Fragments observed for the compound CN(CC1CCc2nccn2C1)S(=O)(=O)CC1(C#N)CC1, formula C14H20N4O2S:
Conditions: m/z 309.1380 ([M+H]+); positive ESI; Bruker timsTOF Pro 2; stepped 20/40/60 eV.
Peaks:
309.1397 100 C14H21N4O2S+
165.1263 2
150.1031 5 C8H12N3+
136.0971 5
135.0923 2 C8H11N2+
121.0766 54 C7H9N2+
107.0610 6 C6H7N2+
96.0687 3 C5H8N2+
95.0611 8 C5H7N2+
84.0818 3 C5H10N+
82.0534 16 C4H6N2+
81.0456 4 C4H5N2+
Ion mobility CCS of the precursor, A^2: 165.0
